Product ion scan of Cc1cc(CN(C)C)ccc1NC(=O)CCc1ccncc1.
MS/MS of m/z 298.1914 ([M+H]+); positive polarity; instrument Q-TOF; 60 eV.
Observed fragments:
S (>30%) at m/z 120.082 [C8H10N+].
M (5-30%) at m/z 77.039 [C6H5+] / 91.055 [C7H7+] / 103.054 [C8H7+] / 106.066 [C7H8N+].
W (<5%) at m/z 80.050 [C5H6N+] / 118.065 [C8H8N+] / 119.074 [C8H9N+].
